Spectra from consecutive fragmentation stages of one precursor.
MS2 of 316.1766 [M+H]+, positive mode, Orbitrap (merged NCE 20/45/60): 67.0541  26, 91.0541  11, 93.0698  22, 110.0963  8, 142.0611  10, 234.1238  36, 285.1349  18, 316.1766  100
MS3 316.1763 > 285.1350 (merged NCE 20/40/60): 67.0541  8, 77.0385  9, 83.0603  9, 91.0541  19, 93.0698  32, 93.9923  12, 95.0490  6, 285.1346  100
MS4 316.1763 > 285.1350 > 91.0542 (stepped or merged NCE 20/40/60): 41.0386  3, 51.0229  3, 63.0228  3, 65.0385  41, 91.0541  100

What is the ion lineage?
C16H22N5O2+ -(CH5N)-> C15H17N4O2+ -(C8H10N4O2)-> C7H7+
Question: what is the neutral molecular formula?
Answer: C16H21N5O2
Question: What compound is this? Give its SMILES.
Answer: n1(C)c(=O)cc(N2C3CCC2CC(n2cc(C)cn2)C3)[nH]c1=O
